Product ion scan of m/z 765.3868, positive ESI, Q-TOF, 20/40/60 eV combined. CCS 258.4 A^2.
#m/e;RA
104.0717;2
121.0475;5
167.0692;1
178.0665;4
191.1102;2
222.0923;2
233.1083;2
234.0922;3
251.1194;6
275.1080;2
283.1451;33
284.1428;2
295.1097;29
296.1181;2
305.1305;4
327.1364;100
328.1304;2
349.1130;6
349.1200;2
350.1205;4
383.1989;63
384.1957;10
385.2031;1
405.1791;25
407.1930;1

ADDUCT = [2M+H]+
FORMULA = C19H27FN2O5
PRECURSOR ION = C38H55F2N4O10+
SMILES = COC(C)(C(=O)NCC1(O)CN(C(=O)OC(C)(C)C)C1)c1ccccc1F
